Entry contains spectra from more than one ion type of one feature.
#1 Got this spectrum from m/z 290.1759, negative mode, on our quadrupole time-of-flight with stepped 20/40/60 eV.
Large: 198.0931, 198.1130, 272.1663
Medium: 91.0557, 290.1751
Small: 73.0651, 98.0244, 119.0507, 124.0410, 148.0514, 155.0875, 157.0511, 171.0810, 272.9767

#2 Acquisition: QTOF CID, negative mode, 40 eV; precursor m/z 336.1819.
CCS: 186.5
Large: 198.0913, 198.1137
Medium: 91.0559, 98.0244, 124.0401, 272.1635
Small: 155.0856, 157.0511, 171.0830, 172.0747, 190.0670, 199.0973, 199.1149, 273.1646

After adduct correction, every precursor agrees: 291.1832 from 290.1759 as [M-H]-, 291.1837 from 336.1819 as [M+HCOO]-.
Which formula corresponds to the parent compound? C17H25NO3. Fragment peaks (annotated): from the [M-H]- precursor, 272.1663 C17H22NO2-, 198.1130 C10H16NO3-, 198.0931 C13H12NO-, 124.0410 C6H6NO2-, 91.0557 C7H7-. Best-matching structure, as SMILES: CC(C)(C)OC1CC(NC(=O)C(O)Cc2ccccc2)C1.
